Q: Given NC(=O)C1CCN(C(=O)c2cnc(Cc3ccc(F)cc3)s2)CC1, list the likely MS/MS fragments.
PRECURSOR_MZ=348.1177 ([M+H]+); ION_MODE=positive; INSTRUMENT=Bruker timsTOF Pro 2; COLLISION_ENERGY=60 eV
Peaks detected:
80.050 43 C5H6N+
82.066 248 C5H8N+
83.030 30
84.081 68 C5H10N+
94.066 41 C6H8N+
98.007 364
109.045 999 C7H6F+
110.060 31 C6H8NO+
112.076 91 C6H10NO+
134.061 31
179.065 27
192.029 113 C10H7FNS+
